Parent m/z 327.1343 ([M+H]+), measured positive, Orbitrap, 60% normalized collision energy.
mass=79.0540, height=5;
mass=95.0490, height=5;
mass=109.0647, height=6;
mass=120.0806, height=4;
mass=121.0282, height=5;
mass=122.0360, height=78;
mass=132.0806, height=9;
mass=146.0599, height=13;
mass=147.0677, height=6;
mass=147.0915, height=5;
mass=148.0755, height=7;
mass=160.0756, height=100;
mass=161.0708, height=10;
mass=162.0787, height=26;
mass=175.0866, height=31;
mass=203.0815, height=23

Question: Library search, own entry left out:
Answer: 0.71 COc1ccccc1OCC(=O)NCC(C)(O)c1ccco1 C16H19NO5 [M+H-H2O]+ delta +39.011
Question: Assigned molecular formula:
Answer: C18H18N2O4
Question: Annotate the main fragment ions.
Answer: 175.0866 C10H11N2O+, 160.0756 C10H10NO+, 122.0360 C7H6O2+
Question: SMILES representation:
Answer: COc1ccccc1OCC(=O)Nc1ccc2c(c1)CC(=O)N2C
